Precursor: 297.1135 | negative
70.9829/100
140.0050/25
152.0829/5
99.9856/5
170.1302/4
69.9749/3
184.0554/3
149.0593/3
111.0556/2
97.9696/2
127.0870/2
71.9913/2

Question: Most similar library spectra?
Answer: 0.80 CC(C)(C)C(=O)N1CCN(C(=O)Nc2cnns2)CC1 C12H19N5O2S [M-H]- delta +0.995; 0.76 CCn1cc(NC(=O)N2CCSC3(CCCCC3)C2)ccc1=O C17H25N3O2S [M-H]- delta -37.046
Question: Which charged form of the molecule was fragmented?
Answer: [M-H]-
Question: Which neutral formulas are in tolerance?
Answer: C10H20ClFN4O3 (-0.1 ppm), C11H18N6O2S (-1.4 ppm), C12H24Cl2N2O2 (-2.4 ppm), C12H19N4O3P (+4.4 ppm), C9H17F3N6S (+6.8 ppm); 37 CHNOPSFCl formulas within 10 ppm
Question: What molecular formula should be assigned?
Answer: C11H18N6O2S
Question: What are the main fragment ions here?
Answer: 170.1302 C8H16N3O-; 152.0829 C7H10N3O-
Question: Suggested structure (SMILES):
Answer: CC(C)(C(N)=O)N1CCN(C(=O)Nc2cnns2)CC1
Question: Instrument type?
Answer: Bruker timsTOF Pro 2
Question: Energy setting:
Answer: 40 eV
Question: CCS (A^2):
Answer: 173.2
